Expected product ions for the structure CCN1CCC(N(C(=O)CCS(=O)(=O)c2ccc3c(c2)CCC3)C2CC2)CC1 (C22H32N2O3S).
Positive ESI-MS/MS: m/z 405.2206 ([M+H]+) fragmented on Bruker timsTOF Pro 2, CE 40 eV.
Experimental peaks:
84.081 = 7
110.098 = 2
112.113 = 100
165.038 = 13
223.182 = 7
405.222 = 8
